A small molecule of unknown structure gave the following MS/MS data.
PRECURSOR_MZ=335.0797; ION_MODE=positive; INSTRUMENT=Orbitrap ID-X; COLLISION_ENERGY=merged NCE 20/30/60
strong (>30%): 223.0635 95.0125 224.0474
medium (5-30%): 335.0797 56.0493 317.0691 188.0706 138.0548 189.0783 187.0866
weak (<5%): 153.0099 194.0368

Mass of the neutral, [M+H]+ basis: 335.0797 - 1.0073 = 334.0724 Da
Accurate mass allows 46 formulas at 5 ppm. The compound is C16H15ClN2O4 (+1.2 ppm, 10 rings plus double bonds).
Explaining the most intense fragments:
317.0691 C16H14ClN2O3+, loss of water (H2O)
224.0474 C11H11ClNO2+, loss of C5H5NO2
223.0635 C11H12ClN2O+, loss of C5H4O3
188.0706 C11H10NO2+, loss of C5H6ClNO2
187.0866 C11H11N2O+, loss of C5H5ClO3
153.0099 C8H6ClO+, loss of C8H10N2O3
138.0548 C7H8NO2+, loss of C9H8ClNO2
95.0125 C5H3O2+, loss of C11H13ClN2O2
56.0493 C3H6N+, loss of C13H10ClNO4
Likely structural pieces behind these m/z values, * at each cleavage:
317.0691 *CC(=O)N(CCNC(=O)c1ccoc1)Cc1cc(Cl)ccc1*
224.0474 *CCN1Cc2cc(Cl)ccc2OCC1=O
188.0706 *CCN1Cc2cc(*)ccc2OCC1=O
153.0099 *COc1ccc(Cl)cc1C*
Result: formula C16H15ClN2O4, SMILES O=C(NCCN1Cc2cc(Cl)ccc2OCC1=O)c1ccoc1
